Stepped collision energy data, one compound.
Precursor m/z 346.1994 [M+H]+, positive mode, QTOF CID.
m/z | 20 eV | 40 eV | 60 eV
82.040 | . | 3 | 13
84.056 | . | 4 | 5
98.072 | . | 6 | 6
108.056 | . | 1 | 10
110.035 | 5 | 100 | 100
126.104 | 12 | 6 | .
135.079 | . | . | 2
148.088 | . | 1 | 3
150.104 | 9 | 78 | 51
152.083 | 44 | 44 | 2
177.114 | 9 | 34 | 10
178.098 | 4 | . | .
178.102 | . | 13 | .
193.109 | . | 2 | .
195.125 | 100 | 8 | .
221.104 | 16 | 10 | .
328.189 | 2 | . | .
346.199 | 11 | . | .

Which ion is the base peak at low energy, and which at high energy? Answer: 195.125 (C9H15N4O+) and 110.035 (C4H4N3O+), respectively.
Which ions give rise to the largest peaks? 221.104 C10H13N4O2+; 195.125 C9H15N4O+; 177.114 C9H13N4+; 152.083 C7H10N3O+; 150.104 C8H12N3+; 126.104 C6H12N3+; 110.035 C4H4N3O+; 108.056 C5H6N3+. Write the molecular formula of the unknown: C16H23N7O2. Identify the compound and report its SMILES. CC(C)n1ccc(NC(=O)NC2CCCN(c3ccn(C)n3)C2=O)n1.
